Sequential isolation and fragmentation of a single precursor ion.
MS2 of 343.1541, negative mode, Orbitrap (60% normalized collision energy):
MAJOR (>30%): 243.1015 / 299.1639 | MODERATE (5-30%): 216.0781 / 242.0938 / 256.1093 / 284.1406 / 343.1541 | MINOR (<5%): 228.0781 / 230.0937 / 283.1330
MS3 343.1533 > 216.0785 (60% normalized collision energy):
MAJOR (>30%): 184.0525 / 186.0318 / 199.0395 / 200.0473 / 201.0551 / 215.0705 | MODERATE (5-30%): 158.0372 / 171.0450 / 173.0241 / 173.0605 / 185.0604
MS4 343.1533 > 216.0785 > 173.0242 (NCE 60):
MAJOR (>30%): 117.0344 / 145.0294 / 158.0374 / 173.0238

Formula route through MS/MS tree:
C20H23O5- -(C7H11O2)-> C13H12O3- -(C3H7)-> C10H5O3-
Question: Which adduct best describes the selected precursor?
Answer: [M-H]-
Question: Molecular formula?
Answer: C20H24O5
Question: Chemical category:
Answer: Terpene lactones
Question: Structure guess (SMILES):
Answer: c12c(cc(C(C)C)c(O)c1O)C(=O)C1OC(=O)C23CCCC(C)(C)C13
Question: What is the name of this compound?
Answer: Galdosol
